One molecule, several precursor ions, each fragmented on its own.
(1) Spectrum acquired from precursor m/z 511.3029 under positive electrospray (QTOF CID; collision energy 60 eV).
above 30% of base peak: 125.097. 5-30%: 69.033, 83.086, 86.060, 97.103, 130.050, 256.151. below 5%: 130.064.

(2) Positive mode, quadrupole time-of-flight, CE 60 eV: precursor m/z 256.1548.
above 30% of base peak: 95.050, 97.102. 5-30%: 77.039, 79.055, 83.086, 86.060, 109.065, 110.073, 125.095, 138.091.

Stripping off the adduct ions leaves 255.1478 from 511.3029 as [2M+H]+; 255.1475 from 256.1548 as [M+H]+.
1. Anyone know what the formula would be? C13H21NO4
2. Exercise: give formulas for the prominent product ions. from the [2M+H]+ precursor, 130.050 C5H8NO3+; 125.097 C8H13O+; 97.103 C7H13+; 86.060 C4H8NO+; 69.033 C4H5O+
3. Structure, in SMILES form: CC1(C)C(C(=O)N2CCOC(C(=O)O)C2)C1(C)C
